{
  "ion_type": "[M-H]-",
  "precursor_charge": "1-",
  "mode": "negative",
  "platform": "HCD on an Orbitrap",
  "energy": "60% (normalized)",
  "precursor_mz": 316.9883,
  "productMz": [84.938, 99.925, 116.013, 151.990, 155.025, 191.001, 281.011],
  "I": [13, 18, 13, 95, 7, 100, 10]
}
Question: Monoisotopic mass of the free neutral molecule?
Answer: 317.9963
Question: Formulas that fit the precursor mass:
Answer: C19H4F2OS (+1.5 ppm), C15H8Cl2N2O2 (-2.2 ppm), C12H11ClO6S (-2.9 ppm); 46 CHNOPSFCl formulas within 5 ppm
Question: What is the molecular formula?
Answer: C15H8Cl2N2O2
Question: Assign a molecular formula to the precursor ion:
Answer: C15H7Cl2N2O2-
Question: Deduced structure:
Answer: Clc1ccc2oc(Cc3nc4cc(Cl)ccc4o3)nc2c1
